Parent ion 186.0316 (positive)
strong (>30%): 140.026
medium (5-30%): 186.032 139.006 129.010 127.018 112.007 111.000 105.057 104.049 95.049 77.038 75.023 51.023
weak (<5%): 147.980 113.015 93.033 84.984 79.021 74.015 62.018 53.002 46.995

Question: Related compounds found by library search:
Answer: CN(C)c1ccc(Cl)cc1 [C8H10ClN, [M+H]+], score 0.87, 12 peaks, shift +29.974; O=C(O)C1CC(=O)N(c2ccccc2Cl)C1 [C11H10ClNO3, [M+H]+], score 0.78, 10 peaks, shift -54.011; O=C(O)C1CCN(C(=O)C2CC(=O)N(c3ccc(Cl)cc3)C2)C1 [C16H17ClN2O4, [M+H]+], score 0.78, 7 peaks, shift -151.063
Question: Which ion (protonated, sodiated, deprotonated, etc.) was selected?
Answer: [M+H]+
Question: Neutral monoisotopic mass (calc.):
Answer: 185.0244
Question: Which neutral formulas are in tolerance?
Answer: C8H8ClNO2 (-0.2 ppm), C7H8NO3P (+0.8 ppm), C6H4FN3O3 (+3.5 ppm), C3H9Cl2N5 (+4.4 ppm), C4H6F3N3S (+4.7 ppm)
Question: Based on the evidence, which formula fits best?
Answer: C8H8ClNO2
Question: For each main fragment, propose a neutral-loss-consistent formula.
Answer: 140.026 C7H7ClN+; 112.007 C6H5Cl+; 105.057 C7H7N+; 104.049 C7H6N+; 75.023 C6H3+
Question: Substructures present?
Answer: carboxylic acid; aniline nitrogen; benzene ring; aryl chloride
Question: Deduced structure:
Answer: O=C(O)CNc1ccc(Cl)cc1
Question: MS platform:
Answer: Orbitrap ID-X, MSn scans merged into one pseudo-MS2
Question: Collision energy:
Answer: stepped or merged NCE 15/20/40/60
